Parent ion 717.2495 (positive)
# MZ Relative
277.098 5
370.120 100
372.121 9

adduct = [2M+Na]+
formula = C17H21N3O3S
fragments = 277.098 C12H18N2NaO2S+
rdbe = 9
smiles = O=S1(=O)CCCN1c1cccc(C(C)N(C)C(=O)c2ccc[nH]2)c1
instrument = Bruker timsTOF Pro 2
collision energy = 40 eV
ccs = 249.3
